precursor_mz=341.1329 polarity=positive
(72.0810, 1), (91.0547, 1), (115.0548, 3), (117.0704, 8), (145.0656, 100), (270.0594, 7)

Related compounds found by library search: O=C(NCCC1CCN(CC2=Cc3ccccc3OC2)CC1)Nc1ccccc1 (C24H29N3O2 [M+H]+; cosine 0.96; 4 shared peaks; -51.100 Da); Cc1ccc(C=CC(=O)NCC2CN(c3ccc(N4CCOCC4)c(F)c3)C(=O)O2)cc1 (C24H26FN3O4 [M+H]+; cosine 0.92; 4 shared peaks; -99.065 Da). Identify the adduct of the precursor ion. [M+H]+. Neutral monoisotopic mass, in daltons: 340.1245. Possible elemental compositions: C19H20N2O2S (+3.2 ppm), C15H20N2O7 (-4.2 ppm), C21H21ClO2 (+7.7 ppm), C13H22ClF5O2 (+8.2 ppm); 69 CHNOPSFCl formulas within 10 ppm. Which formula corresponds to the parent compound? C19H20N2O2S. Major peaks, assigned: 270.0594 C15H12NO2S+, 145.0656 C10H9O+, 117.0704 C9H9+, 115.0548 C9H7+. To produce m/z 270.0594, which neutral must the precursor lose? C4H9N. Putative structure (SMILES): CN(C(=O)c1ccsc1NC(=O)c1ccc2c(c1)CCC2)C1CC1. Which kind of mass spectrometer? Bruker timsTOF Pro 2. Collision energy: 40 eV. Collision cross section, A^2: 184.6.
